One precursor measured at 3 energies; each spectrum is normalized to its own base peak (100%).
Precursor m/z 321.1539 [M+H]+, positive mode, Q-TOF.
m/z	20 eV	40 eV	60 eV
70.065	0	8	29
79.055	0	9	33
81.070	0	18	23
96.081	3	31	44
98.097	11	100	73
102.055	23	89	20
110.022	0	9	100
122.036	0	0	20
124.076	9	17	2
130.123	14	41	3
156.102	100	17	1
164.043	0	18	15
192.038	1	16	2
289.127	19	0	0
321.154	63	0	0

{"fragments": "289.127 C12H16F3N4O+, 192.038 C6H5F3N3O+, 164.043 C5H5F3N3+, 156.102 C8H14NO2+, 130.123 C7H16NO+, 124.076 C7H10NO+, 98.097 C6H12N+, 96.081 C6H10N+", "formula": "C13H19F3N4O2", "smiles": "COCC1CCCN(C(=O)Nc2cnn(CC(F)(F)F)c2)C1"}
